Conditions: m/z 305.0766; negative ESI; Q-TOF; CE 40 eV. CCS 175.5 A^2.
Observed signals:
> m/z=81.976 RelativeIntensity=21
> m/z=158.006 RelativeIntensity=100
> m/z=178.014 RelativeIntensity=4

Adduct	[M-H]-
Candidate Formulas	C15H15FN2O2S (+0.2 ppm), C11H18ClF3O4 (-2.3 ppm), C10H18F4N2S2 (-2.9 ppm), C12H16ClF5O (+9.5 ppm), C8H15F4N4O2P (-9.8 ppm); 63 CHNOPSFCl formulas within 10 ppm
Formula	C15H15FN2O2S
Precursor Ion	C15H14FN2O2S-
Smiles	O=C(NCc1nc(-c2ccccc2F)cs1)C1CCOC1
